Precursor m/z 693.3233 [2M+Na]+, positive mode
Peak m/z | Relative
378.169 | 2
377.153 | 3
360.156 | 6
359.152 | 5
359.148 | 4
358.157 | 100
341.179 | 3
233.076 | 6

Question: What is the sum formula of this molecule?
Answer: C17H25N3O2S
Question: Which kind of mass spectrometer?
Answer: Bruker timsTOF Pro 2
Question: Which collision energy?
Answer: 40 eV
Question: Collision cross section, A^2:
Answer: 254.3
